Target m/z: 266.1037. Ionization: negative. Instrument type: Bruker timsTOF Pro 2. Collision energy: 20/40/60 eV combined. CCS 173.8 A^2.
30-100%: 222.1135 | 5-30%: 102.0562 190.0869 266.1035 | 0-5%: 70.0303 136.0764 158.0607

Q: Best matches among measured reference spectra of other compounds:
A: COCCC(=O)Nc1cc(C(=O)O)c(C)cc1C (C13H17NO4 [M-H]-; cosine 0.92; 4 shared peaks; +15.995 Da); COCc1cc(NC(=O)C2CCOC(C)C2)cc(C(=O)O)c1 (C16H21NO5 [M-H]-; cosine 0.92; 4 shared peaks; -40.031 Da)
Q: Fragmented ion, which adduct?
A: [M-H]-
Q: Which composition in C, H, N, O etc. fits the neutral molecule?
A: C13H17NO5
Q: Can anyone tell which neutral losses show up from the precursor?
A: CO2 (carbon dioxide) to 222.1135
Q: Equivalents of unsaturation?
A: 6
Q: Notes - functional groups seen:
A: carboxylic acid; amide; methoxy; benzene ring
Q: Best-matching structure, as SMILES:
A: C(=O)(O)c1cc(COC)cc(NC(=O)C(C)OC)c1
